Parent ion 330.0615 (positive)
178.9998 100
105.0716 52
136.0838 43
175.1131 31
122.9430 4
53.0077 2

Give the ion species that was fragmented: [M+Na]+. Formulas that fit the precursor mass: C14H14ClN3O3 (-0.3 ppm), C6H16Cl2FN7O2 (-1.2 ppm), C14H14ClF4N (-9.2 ppm), C9H20ClFNO5P (-9.4 ppm); 59 CHNOPSFCl formulas within 10 ppm. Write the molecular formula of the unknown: C14H14ClN3O3. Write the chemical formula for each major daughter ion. 178.9998 C8H4ClN2O+. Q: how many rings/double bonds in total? 9. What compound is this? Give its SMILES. O=C(O)C1CCCN(C(=O)c2cnn3cccc(Cl)c23)C1. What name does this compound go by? 1-{4-chloropyrazolo[1,5-a]pyridine-3-carbonyl}piperidine-3-carboxylic acid. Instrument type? Bruker timsTOF Pro 2. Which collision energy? 40 eV. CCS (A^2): 171.5.
